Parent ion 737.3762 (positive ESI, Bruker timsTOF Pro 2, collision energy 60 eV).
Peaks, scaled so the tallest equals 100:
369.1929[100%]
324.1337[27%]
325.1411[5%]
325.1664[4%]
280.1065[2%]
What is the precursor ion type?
[2M+H]+
Which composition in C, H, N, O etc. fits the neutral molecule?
C20H24N4O3
Propose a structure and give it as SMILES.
Cc1nc(N2CCOCC2)ccc1NC(=O)c1cccc(C(=O)N(C)C)c1
